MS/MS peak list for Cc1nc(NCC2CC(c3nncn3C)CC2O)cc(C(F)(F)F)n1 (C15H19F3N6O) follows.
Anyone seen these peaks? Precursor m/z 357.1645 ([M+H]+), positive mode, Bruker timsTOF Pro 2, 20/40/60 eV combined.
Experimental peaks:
+++ (30-100%): [162.1031 [C9H12N3+] / 357.1650 [C15H20F3N6O+]]
++ (5-30%): [77.0386 [C6H5+] / 79.0542 [C6H7+] / 84.0556 [C3H6N3+] / 146.0719 / 147.0795 / 161.0326 [C6H4F3N2+] / 178.0592 [C6H7F3N3+] / 190.0590 [C7H7F3N3+] / 339.1539 [C15H18F3N6+]]
+ (0-5%): [94.0655 [C6H8N+] / 97.0645 [C6H9O+] / 110.0716 [C5H8N3+] / 134.0716 [C7H8N3+] / 150.1028 [C8H12N3+] / 160.0877 / 180.1134 [C9H14N3O+] / 256.1055 [C12H13F3N3+] / 322.1273 [C15H15F3N5+]]
CCS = 180.2
